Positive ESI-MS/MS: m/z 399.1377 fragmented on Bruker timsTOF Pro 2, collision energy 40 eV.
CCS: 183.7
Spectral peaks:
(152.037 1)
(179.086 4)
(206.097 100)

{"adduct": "[M+H]+", "candidate_formulas": "C21H22N2O4S (+1.0 ppm), C19H27O5PS (-3.2 ppm), C9H23ClF3N8O2P (-4.5 ppm), C12H21F2N6O5P (+6.3 ppm), C18H18N6O5 (-8.7 ppm); 163 CHNOPSFCl formulas within 10 ppm", "formula": "C21H22N2O4S", "precursor_ion": "C21H23N2O4S+", "fragments": "206.097 C15H12N+", "smiles": "O=C(CCc1c(-c2ccccc2)[nH]c2ccccc12)NC1CS(=O)(=O)CC1O"}
